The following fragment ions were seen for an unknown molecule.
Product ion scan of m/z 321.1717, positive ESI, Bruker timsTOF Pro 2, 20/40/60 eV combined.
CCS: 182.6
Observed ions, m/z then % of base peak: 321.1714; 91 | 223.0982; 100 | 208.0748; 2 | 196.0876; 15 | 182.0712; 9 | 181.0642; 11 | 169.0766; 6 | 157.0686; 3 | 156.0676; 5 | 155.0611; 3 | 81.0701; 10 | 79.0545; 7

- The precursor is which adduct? [M+H]+
- Molecule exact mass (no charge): 320.1637
- Interpret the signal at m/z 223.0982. C13H11N4+
- For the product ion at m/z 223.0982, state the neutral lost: C6H10O
- What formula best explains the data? C19H20N4O
- Candidate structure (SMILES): Cc1cc(NC2CCC(O)CC2)n2c(nc3ccccc32)c1C#N
